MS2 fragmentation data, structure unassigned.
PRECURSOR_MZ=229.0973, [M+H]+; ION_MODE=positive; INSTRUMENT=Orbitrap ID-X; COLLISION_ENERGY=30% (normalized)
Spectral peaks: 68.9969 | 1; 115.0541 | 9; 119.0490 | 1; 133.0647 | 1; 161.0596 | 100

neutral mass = 228.0899
precursor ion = C13H13N2O2+
fragments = 161.0596 C10H9O2+; 115.0541 C9H7+
formula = C13H12N2O2
rdbe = 9
class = Cinnamic acids and derivatives / Cinnamic acids
groups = carboxylic acid; benzene ring; imidazole
smiles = O=C(O)C=Cc1ccc(Cn2ccnc2)cc1
name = ozagrel
